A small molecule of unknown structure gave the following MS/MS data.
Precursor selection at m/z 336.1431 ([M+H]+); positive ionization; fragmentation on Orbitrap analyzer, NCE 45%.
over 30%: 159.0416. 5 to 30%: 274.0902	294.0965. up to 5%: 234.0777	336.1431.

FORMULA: C16H16F3N5
SMILES: CC(C)n1cnc2c(NCc3cccc(C(F)(F)F)c3)ncnc21
NAME: Longdaysin
